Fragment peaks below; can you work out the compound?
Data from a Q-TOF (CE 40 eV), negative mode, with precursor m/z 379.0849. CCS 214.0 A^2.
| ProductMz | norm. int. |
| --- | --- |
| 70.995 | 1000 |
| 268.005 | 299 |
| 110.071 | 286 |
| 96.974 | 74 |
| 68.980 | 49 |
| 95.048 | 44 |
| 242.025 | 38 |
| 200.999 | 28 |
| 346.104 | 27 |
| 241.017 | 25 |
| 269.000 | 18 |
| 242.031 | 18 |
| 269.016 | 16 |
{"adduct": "[M-H]-", "formula": "C17H15F3N4OS", "smiles": "Cc1cc(NC(=O)Cc2csc(-c3ccc(C(F)(F)F)cc3)n2)n(C)n1"}
